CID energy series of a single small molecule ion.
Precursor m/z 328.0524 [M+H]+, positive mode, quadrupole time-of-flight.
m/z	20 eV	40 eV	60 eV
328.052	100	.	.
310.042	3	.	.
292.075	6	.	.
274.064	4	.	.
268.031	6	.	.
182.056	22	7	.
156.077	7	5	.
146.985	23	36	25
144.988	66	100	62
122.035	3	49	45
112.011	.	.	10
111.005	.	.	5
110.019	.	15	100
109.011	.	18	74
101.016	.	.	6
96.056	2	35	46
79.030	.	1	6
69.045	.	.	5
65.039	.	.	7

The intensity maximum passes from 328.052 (C13H15ClN3O3S+) at low energy to 110.019 (C6H6S+) at high energy.
1. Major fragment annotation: 182.056 C7H8N3O3+; 144.988 C6H6ClS+; 122.035 C5H4N3O+; 110.019 C6H6S+; 109.011 C6H5S+; 96.056 C4H6N3+
2. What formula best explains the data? C13H14ClN3O3S
3. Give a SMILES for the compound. COC(=O)Cn1ccc(NC(=O)C(C)c2ccc(Cl)s2)n1
